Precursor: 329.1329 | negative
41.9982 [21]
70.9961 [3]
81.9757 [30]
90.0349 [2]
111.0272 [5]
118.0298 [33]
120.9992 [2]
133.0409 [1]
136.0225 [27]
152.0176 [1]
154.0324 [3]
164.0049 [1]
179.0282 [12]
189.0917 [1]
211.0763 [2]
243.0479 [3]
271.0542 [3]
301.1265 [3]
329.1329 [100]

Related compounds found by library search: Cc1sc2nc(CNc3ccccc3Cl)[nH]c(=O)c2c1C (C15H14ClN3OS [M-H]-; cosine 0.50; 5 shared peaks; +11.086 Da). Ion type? [M-H]-. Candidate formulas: C18H22N2O2S (-0.1 ppm), C10H24ClFN6OS (-0.9 ppm), C26H18 (-2.0 ppm), C11H25ClFN4O2P (+4.3 ppm), C11H19FN8OS (+4.6 ppm); 27 CHNOPSFCl formulas within 5 ppm. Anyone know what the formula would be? C18H22N2O2S. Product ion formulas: 179.0282 C8H7N2OS-, 136.0225 C7H6NS-, 118.0298 C7H4NO-, 111.0272 C6H7S-, 41.9982 CNO-. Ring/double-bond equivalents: 9. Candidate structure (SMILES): CCCCOc1cccc(C=NNC(=O)c2csc(C)c2C)c1. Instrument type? Orbitrap ID-X, MSn scans merged into one pseudo-MS2. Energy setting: stepped or merged NCE 20/40/45/60.
